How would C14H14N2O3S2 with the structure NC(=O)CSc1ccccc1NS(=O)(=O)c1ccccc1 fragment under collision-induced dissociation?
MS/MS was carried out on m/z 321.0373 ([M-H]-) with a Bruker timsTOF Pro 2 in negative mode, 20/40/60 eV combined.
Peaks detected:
# Peak m/z,I
77.040,0.06
141.002,1.00
166.066,0.19
197.030,0.11
198.038,0.49
199.045,0.29
278.032,0.04
304.011,0.02
321.038,0.56
